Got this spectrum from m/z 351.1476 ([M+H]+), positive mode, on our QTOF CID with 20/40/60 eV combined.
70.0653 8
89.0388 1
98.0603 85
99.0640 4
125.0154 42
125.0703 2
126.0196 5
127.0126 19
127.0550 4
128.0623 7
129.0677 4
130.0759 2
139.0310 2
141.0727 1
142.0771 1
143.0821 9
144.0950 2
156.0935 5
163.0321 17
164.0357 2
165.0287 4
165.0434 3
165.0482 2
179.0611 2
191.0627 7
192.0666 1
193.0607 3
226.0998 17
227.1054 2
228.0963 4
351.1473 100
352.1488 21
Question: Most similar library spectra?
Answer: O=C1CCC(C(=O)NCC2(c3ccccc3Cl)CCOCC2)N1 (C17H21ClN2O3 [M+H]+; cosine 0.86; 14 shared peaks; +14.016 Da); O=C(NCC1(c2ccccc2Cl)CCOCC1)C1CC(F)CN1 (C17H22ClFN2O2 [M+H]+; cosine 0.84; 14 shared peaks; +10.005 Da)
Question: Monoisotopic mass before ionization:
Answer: 350.1397
Question: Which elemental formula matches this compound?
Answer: C18H23ClN2O3
Question: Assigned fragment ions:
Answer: 163.0321 C10H8Cl+, 125.0154 C7H6Cl+, 98.0603 C5H8NO+
Question: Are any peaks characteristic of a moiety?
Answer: 125.0154 = chlorobenzyl
Question: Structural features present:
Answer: amide, lactam, benzene ring, aryl chloride
Question: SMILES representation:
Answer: O=C1CCCC(C(=O)NCC2(c3ccc(Cl)cc3)CCOCC2)N1
